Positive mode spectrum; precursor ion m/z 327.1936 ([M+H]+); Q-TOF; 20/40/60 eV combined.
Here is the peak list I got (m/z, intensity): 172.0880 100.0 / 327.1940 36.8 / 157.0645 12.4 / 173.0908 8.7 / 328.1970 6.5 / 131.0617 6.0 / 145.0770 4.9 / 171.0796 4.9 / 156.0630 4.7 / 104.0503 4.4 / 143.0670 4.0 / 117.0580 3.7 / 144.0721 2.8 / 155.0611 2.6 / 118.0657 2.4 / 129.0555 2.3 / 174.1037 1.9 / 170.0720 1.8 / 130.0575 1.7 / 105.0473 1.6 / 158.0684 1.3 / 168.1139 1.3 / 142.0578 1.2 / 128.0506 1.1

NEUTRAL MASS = 326.1855
PRECURSOR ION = C17H23N6O+
FRAGMENTS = 172.0880 C10H10N3+, 131.0617 C8H7N2+, 104.0503 C7H6N+
FORMULA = C17H22N6O
RDBE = 10
GROUPS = tertiary amine, urea, pyridine, piperidine, pyrazole
SMILES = CN1C(=O)NC2CN(Cc3cn(C)nc3-c3ccncc3)CCC21
